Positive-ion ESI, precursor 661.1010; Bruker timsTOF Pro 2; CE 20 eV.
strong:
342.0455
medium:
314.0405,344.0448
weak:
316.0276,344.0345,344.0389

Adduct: [2M+Na]+
Formula: C13H13N5OS2
Fragments: 342.0455 C13H13N5NaOS2+
